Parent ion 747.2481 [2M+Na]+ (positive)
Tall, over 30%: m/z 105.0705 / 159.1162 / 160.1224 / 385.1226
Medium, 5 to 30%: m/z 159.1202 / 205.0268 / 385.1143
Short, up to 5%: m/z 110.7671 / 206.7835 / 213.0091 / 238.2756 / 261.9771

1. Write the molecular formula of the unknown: C18H22N2O4S
2. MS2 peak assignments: 159.1162 C12H15+; 105.0705 C8H9+
3. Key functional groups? amide, sulfonamide, benzene ring, furan
4. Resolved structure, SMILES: CNS(=O)(=O)c1cc(C(=O)NC2(c3cccc(C)c3)CCCC2)co1
5. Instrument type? Bruker timsTOF Pro 2
6. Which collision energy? 60 eV
7. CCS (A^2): 251.7
